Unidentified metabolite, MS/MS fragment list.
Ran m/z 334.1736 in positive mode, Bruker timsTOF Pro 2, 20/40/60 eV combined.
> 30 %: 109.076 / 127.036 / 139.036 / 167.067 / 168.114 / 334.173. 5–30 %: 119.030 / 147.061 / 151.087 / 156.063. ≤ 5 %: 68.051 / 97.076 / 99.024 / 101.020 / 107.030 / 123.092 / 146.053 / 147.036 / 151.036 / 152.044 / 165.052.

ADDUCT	[M+H]+
PRECURSOR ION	C18H22F2N3O+
FRAGMENTS	168.114 C8H14N3O+; 167.067 C10H9F2+; 109.076 C6H9N2+
FORMULA	C18H21F2N3O
GROUPS	amide, benzene ring, pyrazole, aryl fluoride
SMILES	Cc1n[nH]c(C)c1CCC(=O)NC1(c2ccc(F)cc2F)CCC1
